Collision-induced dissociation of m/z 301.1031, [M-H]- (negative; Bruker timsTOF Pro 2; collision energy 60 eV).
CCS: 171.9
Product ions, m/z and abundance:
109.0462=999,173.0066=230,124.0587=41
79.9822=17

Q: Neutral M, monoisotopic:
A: 302.1100
Q: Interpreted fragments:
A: 109.0462 C7H6F-
Q: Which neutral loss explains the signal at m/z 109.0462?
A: C6H12N2O3S
Q: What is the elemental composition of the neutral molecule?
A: C13H19FN2O3S
Q: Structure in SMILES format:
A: Cc1cc(S(=O)(=O)NCCN2CCOCC2)ccc1F
Q: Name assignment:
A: 4-fluoro-3-methyl-N-[2-(morpholin-4-yl)ethyl]benzene-1-sulfonamide
